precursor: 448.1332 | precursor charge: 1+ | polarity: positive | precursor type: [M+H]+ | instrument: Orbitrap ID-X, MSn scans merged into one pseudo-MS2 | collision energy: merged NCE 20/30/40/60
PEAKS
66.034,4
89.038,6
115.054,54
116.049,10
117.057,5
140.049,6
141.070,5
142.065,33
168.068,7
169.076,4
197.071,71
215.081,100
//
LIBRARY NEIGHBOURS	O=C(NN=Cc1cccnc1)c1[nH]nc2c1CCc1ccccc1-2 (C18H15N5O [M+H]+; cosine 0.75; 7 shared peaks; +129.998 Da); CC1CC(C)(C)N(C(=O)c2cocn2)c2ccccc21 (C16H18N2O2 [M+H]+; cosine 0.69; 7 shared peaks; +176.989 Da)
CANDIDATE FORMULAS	C18H26ClF4NO3S (+0.3 ppm), C19H24F3N3O2S2 (-0.6 ppm), C24H21N3O4S (+1.4 ppm), C14H22N7O8P (-1.8 ppm), C16H26ClN7O2S2 (-4.2 ppm); 131 CHNOPSFCl formulas within 5 ppm
FORMULA	C24H21N3O4S
FRAGMENTS	197.071 C12H9N2O+; 140.049 C10H6N+; 89.038 C7H5+
CLASS	Naphthalenes
NAME	METHYL 5-{1H,4H,5H-BENZO[G]INDAZOLE-3-AMIDO}-3-ETHOXY-1-BENZOTHIOPHENE-2-CARBOXYLATE
SMILES	c12cc(NC(=O)c3[nH]nc4c3CCc3ccccc3-4)ccc1sc(C(=O)OC)c2OCC
